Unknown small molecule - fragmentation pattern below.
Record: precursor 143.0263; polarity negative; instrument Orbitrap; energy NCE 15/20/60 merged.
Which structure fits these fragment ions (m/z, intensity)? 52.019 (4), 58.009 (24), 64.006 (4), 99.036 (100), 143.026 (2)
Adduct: [M-H]-
Precursor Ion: C5H4FN2O2-
Fragments: 99.036 C4H4FN2-, 64.006 C3N2-
Formula: C5H5FN2O2
Rdbe: 4
Smiles: Cc1[nH]nc(C(=O)O)c1F
Name: 4-fluoro-5-methyl-1H-pyrazole-3-carboxylic acid
